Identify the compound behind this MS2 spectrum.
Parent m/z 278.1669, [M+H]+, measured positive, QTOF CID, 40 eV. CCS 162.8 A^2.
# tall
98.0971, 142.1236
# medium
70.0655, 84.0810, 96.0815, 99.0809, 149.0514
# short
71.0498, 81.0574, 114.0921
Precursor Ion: C15H21FN3O+
Formula: C15H20FN3O
Rdbe: 7
Smiles: CCOC1CCCN(Cc2nc3c(F)cccc3[nH]2)C1
Name: 2-[(3-ethoxypiperidin-1-yl)methyl]-4-fluoro-1H-1,3-benzodiazole
